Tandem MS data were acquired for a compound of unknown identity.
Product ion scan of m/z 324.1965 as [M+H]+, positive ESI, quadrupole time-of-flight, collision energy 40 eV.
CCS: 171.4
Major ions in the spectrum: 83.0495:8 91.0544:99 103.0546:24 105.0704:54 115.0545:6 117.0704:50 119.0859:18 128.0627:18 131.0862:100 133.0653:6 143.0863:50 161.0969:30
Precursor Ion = C21H26NO2+
Formula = C21H25NO2
Groups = amide, benzene ring
Smiles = Cc1cccc(CCNC(=O)C2(c3ccccc3)CCOCC2)c1
